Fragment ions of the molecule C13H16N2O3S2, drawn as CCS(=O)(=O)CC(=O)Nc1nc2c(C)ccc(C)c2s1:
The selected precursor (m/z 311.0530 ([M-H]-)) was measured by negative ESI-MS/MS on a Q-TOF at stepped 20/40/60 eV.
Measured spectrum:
63.963,17 = O2S-
78.987,72 = CH3O2S-
103.958,2 = C2O3S-
107.018,42 = C3H7O2S-
132.997,46 = C4H5O3S-
177.049,100 = C9H9N2S-
311.054,92 = C13H15N2O3S2-
